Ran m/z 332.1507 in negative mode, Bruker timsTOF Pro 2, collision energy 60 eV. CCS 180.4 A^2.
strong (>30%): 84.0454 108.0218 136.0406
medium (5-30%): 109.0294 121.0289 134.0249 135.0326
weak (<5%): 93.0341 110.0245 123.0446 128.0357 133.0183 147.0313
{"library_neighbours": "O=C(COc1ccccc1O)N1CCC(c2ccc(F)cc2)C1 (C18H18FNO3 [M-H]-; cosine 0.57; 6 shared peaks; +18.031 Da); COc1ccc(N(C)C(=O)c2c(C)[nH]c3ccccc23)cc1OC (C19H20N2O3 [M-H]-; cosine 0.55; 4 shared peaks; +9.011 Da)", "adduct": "[M-H]-", "neutral_mass": "333.1576", "formula": "C18H23NO5", "fragments": "109.0294 C6H5O2-; 108.0218 C6H4O2-; 84.0454 C4H6NO-", "name": "2-({[2-(cyclopentyloxy)-3-methoxyphenyl]methyl}carbamoyl)cyclopropane-1-carboxylic acid", "smiles": "COc1cccc(CNC(=O)C2CC2C(=O)O)c1OC1CCCC1"}
